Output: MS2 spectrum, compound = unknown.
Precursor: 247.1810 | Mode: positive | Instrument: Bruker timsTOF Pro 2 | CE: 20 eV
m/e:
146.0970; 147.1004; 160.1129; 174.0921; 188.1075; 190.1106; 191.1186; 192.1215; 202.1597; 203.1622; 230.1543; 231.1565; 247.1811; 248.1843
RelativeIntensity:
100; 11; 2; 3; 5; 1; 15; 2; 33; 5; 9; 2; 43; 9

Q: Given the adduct [M+H]+, what is the neutral mass? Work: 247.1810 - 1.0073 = 246.1737 Da.
Searched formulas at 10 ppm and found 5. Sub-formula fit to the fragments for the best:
C15H22N2O +2.1 ppm, 85%
C13H27O2P -4.6 ppm, 0%
C8H19FN8 +8.3 ppm, 51%
C15H22N2O accounts for m/z 202.1597 as C14H20N+, something the runner-up C8H19FN8 cannot do.
Formula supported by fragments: C15H22N2O, +2.1 ppm, RDBE 6.
Product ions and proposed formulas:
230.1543 C15H20NO+, loss of ammonia (H3N)
202.1597 C14H20N+, loss of formamide (or NH3 + CO) (CH3NO)
191.1186 C11H15N2O+, loss of butene (C4H8)
188.1075 C12H14NO+, loss of C3H9N
146.0970 C10H12N+, loss of C5H11NO
Substructures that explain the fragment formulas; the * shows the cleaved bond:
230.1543 *C(=O)C1CC(C)N(CC(C)C)c2ccccc21
202.1597 *C1CC(C)N(CC(C)C)c2ccccc21
191.1186 *N1c2ccccc2C(C(N)=O)CC1C
188.1075 *CN1c2ccccc2C(C(*)=O)CC1C
We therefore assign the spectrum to N1(CC(C)C)c2ccccc2C(C(N)=O)CC1C, a compound of formula C15H22N2O.
